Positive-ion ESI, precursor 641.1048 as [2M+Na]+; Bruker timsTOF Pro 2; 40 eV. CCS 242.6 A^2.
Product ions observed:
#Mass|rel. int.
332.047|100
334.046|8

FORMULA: C16H11N3O2S
